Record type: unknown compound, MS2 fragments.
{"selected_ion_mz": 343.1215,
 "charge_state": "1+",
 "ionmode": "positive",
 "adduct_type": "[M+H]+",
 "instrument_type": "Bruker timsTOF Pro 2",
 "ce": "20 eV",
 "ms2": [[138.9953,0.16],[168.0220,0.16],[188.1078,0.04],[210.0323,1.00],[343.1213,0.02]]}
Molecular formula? C19H19ClN2O2
Translate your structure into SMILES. O=C(CCNC(=O)c1ccccc1Cl)Nc1ccc2c(c1)CCC2
